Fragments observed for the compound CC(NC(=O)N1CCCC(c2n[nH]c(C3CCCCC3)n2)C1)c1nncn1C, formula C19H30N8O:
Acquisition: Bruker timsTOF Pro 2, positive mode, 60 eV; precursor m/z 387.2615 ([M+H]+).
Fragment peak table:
Strong (> 30 %): 110.0715 [C5H8N3+] 206.1653 [C12H20N3+] 235.1924 [C13H23N4+] | Medium (5–30 %): 233.1755 [C13H21N4+] 204.1500 [C12H18N3+] 153.0773 [C6H9N4O+] 166.1337 [C9H16N3+] 218.1652 [C13H20N3+] 178.1343 [C10H16N3+] | Weak (≤ 5 %): 216.1506 [C13H18N3+] 84.0558 [C3H6N3+] 69.0450 [C3H5N2+] 82.0403 [C3H4N3+] 152.1189 [C8H14N3+] 261.1723 [C14H21N4O+]
Collision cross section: 192.3
